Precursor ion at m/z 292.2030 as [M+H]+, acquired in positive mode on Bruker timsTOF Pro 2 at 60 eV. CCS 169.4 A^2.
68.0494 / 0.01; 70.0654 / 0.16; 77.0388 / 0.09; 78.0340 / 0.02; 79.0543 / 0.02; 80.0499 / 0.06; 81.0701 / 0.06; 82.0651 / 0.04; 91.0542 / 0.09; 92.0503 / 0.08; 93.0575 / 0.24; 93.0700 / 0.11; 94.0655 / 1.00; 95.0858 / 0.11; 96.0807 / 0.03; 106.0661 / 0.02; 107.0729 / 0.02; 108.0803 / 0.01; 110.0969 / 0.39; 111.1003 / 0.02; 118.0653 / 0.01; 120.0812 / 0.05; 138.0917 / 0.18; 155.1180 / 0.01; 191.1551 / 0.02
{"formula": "C16H25N3O2", "fragments": "110.0969 C7H12N+; 94.0655 C6H8N+; 93.0575 C6H7N+", "diagnostic_ions": "70.0654 = pyrrolinium (proline/pyrrolidine immonium)", "groups": "amide; secondary amine; piperidine; pyrrolidine", "smiles": "O=C(NC1CC1)C1CCCN1C(=O)C1CC2CCC1NC2"}
